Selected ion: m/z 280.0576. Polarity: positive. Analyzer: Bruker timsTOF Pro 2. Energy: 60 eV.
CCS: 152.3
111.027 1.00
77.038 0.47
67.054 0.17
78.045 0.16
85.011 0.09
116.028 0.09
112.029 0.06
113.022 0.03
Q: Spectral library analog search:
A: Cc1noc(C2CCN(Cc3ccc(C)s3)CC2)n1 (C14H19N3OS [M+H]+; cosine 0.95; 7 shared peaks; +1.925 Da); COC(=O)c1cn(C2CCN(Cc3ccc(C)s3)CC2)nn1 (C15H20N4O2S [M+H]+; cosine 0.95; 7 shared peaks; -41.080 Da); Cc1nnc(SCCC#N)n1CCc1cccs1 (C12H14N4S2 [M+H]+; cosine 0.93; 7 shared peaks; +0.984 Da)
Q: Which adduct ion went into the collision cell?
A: [M+H-NH3]+
Q: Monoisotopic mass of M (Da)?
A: 296.0766
Q: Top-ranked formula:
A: C12H16N4OS2
Q: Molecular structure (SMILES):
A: Cc1nnc(SCCC(N)=O)n1CCc1cccs1
